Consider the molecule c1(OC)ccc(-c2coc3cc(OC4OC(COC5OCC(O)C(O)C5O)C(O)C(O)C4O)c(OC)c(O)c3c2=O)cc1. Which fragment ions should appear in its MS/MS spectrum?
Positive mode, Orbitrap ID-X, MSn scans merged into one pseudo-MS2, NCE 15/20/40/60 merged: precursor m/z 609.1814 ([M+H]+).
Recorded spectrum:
68.9970:5[C3HO2+] 117.0334:2 132.0569:8 140.0103:3[C6H4O4+] 168.0053:9[C7H4O5+] 229.0496:3 257.0444:6 271.0602:2[C15H11O5+] 284.0316:3 285.0395:11 299.0550:9[C16H11O6+] 300.0628:63[C16H12O6+] 315.0862:100[C17H15O6+] 477.1387:16[C23H25O11+]
